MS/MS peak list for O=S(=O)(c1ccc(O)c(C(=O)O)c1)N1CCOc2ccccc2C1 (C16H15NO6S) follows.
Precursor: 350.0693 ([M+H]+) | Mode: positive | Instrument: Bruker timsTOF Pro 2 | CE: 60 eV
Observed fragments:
strong (>30%): 79.0549 81.0336 105.0699 107.0125 107.0493 119.0131 135.0074 137.0248 182.9749
medium (5-30%): 79.0191 93.0576 109.0294
